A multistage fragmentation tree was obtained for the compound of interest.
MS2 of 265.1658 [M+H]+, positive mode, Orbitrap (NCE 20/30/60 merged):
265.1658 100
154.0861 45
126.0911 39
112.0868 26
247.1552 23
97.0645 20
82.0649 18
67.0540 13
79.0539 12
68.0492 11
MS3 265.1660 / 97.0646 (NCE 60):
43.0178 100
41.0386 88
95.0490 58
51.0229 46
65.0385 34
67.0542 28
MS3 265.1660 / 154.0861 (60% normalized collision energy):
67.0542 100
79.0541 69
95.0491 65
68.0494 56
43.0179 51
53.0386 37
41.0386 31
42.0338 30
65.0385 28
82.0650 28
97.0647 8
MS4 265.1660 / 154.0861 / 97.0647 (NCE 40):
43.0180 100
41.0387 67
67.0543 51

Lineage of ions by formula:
C13H21N4O2+, minus C7H12N4O gives C6H9O+
C13H21N4O2+, minus C5H9N3 gives C8H12NO2+, minus C2H3NO gives C6H9O+
FORMULA	C13H20N4O2
SMILES	Cc1c(NC(=O)C23CNCC2CCOC3)cnn1C
